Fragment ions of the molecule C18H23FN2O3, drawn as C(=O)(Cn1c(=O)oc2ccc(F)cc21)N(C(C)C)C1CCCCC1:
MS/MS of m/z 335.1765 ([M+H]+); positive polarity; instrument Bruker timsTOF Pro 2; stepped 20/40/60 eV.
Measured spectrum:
│ mz │ Int. │ annotation │
│ 95.030 │ 0.22 │  │
│ 122.041 │ 0.12 │ C7H5FN+ │
│ 166.031 │ 1.00 │ C8H5FNO2+ │
│ 193.042 │ 0.07 │ C9H6FN2O2+ │
│ 194.026 │ 0.16 │ C9H5FNO3+ │
│ 211.052 │ 0.21 │ C9H8FN2O3+ │
│ 253.099 │ 0.65 │ C12H14FN2O3+ │
CCS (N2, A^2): 176.7
